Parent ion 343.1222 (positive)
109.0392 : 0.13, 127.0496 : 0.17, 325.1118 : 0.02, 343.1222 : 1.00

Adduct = [M+H]+
Candidate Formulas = C17H18N4O2S (-0.4 ppm), C9H22N6O4S2 (+1.5 ppm), C17H15F5N2 (-1.8 ppm), C11H20ClF5N2O2 (+4.6 ppm), C18H19N2O3P (+4.7 ppm); 36 CHNOPSFCl formulas within 5 ppm
Formula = C17H18N4O2S
Smiles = CCCOc1ccc(-c2csc(NC(=O)c3ccn(C)n3)n2)cc1
Instrument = Orbitrap ID-X
Collision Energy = 20% (normalized)
